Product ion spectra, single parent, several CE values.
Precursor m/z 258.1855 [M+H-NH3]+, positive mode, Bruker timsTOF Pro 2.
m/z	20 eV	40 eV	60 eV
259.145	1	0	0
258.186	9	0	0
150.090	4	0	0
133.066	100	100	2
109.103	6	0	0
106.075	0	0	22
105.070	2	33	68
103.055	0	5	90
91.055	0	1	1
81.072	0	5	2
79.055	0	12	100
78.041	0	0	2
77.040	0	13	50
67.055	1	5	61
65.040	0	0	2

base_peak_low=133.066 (C9H9O+); base_peak_high=79.055 (C6H7+)
{"formula": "C17H26N2O", "smiles": "CCc1ccccc1C(=O)NCC1CCC(CN)CC1"}
